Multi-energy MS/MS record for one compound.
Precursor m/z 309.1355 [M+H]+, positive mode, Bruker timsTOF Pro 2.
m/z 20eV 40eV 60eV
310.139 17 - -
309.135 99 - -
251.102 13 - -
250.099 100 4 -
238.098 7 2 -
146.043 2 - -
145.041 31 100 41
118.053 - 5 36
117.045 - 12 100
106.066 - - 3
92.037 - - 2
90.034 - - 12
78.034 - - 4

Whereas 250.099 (C15H12N3O+) is the most intense fragment under gentle conditions, 117.045 (C7H5N2+) prevails under harsh ones.
Which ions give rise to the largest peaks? 250.099 C15H12N3O+, 145.041 C8H5N2O+, 118.053 C7H6N2+, 117.045 C7H5N2+, 90.034 C6H4N+
Proposed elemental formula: C17H16N4O2
SMILES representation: CC(=O)NCc1ccc(NC(=O)c2ccc3nccn3c2)cc1
